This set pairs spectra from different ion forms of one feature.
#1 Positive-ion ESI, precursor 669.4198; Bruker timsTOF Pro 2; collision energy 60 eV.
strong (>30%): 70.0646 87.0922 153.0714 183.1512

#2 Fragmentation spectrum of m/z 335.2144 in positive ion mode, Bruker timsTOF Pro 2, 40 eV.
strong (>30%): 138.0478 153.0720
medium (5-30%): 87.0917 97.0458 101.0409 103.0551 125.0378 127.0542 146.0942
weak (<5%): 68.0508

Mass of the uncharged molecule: 334.2063 from 669.4198 as [2M+H]+; 334.2071 from 335.2144 as [M+H]+.
So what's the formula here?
C19H27FN2O2
Key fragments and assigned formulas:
from the [2M+H]+ precursor, 153.0714 C9H10FO+; 87.0922 C4H11N2+; 70.0646 C4H8N+
Proposed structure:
COc1cc(C(C)NC2CCN(C(=O)C3CCCC3)C2)ccc1F
